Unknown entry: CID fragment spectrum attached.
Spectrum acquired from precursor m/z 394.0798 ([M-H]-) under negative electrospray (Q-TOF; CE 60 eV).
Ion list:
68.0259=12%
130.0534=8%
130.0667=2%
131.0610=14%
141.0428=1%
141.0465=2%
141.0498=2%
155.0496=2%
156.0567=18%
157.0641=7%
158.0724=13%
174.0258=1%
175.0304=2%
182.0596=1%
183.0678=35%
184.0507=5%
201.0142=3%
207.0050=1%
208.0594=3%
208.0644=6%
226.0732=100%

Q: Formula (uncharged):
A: C19H17N5OS2
Q: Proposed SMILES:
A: Cc1ccc(-c2nc(NC(=O)c3ccc(-n4cncn4)cc3C)sc2C)s1
